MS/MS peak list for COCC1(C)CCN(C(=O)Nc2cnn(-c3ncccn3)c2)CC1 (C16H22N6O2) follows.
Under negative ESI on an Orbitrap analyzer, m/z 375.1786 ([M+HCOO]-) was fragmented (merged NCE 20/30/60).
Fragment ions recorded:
strong (>30%): 329.1726 [C16H21N6O2-] 44.9977
medium (5-30%): 159.0304 186.0415 [C8H4N5O-] 302.1618 [C15H20N5O2-]
